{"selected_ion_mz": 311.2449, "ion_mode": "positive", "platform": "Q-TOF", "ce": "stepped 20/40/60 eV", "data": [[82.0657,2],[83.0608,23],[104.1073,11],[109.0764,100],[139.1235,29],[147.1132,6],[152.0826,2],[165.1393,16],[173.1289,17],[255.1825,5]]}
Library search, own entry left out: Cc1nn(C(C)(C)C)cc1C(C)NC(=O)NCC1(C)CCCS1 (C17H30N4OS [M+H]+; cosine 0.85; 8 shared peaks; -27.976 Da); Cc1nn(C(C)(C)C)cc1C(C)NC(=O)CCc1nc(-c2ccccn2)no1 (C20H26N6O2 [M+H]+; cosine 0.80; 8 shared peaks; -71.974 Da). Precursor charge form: [M+H]+. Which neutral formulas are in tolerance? C9H30N10S (+0.2 ppm), C16H30N4O2 (+2.4 ppm), C11H31ClN8 (+5.2 ppm), C9H27FN10O (+7.4 ppm); 6 CHNOPSFCl formulas within 10 ppm. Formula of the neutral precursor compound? C16H30N4O2. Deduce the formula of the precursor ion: C16H31N4O2+. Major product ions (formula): 255.1825 C12H23N4O2+, 173.1289 C8H17N2O2+, 165.1393 C10H17N2+, 147.1132 C6H15N2O2+, 139.1235 C8H15N2+, 109.0764 C6H9N2+, 104.1073 C5H14NO+, 83.0608 C4H7N2+. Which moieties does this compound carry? alcohol; urea; pyrazole. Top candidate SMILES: Cc1nn(C(C)(C)C)cc1C(C)NC(=O)NC(CO)C(C)C. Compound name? 1-[1-(1-tert-butyl-3-methyl-1H-pyrazol-4-yl)ethyl]-3-[(2S)-1-hydroxy-3-methylbutan-2-yl]urea.
